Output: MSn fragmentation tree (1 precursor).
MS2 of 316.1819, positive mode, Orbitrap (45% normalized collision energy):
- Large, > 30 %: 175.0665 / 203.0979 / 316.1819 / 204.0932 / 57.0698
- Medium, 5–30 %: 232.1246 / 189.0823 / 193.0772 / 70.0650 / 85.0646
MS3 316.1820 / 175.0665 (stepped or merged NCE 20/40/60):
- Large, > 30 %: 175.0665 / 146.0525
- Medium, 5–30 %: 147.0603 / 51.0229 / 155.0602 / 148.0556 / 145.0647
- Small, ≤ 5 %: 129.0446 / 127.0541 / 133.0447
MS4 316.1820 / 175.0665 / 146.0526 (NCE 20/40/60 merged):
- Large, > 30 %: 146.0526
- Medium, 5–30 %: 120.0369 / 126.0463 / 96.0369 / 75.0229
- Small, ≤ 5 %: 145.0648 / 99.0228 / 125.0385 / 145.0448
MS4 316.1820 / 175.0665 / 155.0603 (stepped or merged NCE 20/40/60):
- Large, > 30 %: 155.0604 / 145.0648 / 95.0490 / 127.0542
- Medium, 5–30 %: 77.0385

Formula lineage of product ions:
C18H23FN3O+, minus C8H15NO gives C10H8FN2+, minus HN2 gives C10H7F+
C18H23FN3O+, minus C8H15NO gives C10H8FN2+, minus FH gives C10H7N2+
Question: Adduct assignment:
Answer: [M+H]+
Question: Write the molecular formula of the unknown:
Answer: C18H22FN3O
Question: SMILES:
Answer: CCCCC(=O)N1CCCn2nc(-c3ccc(F)cc3)cc2C1
Question: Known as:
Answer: 1-[2-(4-FLUOROPHENYL)-4H,5H,6H,7H,8H-PYRAZOLO[1,5-A][1,4]DIAZEPIN-5-YL]PENTAN-1-ONE
